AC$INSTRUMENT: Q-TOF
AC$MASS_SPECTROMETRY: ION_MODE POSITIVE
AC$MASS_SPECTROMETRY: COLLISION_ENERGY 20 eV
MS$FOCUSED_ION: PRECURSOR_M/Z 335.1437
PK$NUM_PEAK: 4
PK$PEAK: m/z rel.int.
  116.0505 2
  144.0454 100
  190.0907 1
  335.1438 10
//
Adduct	[M+H]+
Candidate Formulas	C17H22N2O3S (+3.9 ppm), C10H22F3N4O3P (-5.2 ppm), C12H23ClN6OS (+6.5 ppm), C19H23ClO3 (+8.5 ppm); 60 CHNOPSFCl formulas within 10 ppm
Formula	C17H22N2O3S
Fragments	144.0454 C9H6NO+
Smiles	CN(C(=O)c1cccc2cc[nH]c12)C1CCCCC1S(C)(=O)=O
